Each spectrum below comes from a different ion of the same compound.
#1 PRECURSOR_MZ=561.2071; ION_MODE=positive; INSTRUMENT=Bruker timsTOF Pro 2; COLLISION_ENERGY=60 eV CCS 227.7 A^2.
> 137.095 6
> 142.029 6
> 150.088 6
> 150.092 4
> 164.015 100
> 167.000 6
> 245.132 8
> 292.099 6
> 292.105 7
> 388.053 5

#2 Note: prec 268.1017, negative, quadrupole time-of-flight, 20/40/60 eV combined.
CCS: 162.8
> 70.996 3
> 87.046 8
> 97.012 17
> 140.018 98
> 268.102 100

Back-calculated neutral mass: 269.1089 from 561.2071 as [2M+Na]+; 269.1090 from 268.1017 as [M-H]-.
- Suggest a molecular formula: C13H19NO3S
- Can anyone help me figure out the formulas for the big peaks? from the [M-H]- precursor, 140.018 C6H6NOS-; 97.012 C5H5S-; 87.046 C4H7O2-
- SMILES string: Cc1ccsc1C(=O)NC(C)(C)C(C)(C)C(=O)O
